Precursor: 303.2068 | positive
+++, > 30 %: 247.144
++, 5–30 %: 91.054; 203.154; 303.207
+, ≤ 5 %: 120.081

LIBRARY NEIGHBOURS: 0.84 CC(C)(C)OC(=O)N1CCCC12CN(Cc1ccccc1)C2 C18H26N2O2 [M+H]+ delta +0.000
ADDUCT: [M+H]+
CANDIDATE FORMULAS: C18H26N2O2 (+0.3 ppm), C13H27ClN6 (+3.1 ppm), C15H27FN2O3 (-3.5 ppm), C13H26F4N2O (+4.6 ppm); 6 CHNOPSFCl formulas within 5 ppm
FORMULA: C18H26N2O2
FRAGMENTS: 247.144 C14H19N2O2+, 203.154 C13H19N2+, 91.054 C7H7+
GROUPS: tertiary amine; carbamate; benzene ring; pyrrolidine
SMILES: CC(C)(C)OC(=O)N1CCC2(CN(Cc3ccccc3)C2)C1
INSTRUMENT: Orbitrap ID-X
COLLISION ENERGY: 20% (normalized)
